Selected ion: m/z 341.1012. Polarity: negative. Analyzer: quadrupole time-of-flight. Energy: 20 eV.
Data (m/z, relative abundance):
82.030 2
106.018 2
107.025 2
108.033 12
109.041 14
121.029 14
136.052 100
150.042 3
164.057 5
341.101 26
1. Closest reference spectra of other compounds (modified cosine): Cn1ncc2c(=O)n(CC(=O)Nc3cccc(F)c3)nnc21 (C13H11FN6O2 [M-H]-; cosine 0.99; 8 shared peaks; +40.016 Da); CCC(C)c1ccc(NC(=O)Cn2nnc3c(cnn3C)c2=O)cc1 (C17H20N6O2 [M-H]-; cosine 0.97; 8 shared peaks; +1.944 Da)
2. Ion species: [M-H]-
3. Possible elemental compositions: C15H14N6O4 (+2.4 ppm), C7H18F4N6O3S (-3.6 ppm), C12H18ClF3N4O2 (+4.2 ppm), C10H12F2N10O2 (-8.2 ppm); 82 CHNOPSFCl formulas within 10 ppm
4. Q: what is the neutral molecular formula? C15H14N6O4
5. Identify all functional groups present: ester; amide; methoxy; benzene ring; pyrazole
6. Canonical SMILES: COC(=O)c1ccc(NC(=O)Cn2nnc3c(cnn3C)c2=O)cc1
